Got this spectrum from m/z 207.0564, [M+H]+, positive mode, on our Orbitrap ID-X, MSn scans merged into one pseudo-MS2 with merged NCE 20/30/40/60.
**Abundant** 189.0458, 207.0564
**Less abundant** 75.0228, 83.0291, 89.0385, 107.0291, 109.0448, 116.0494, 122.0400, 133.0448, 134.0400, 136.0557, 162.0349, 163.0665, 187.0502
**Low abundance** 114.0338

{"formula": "C10H7FN2O2", "diagnostic_ions": "109.0448 = fluorobenzyl", "groups": "carboxylic acid; benzene ring; pyrazole; aryl fluoride", "name": "3-(2-FLUOROPHENYL)-1H-PYRAZOLE-4-CARBOXYLIC ACID", "smiles": "O=C(O)c1cn[nH]c1-c1ccccc1F"}
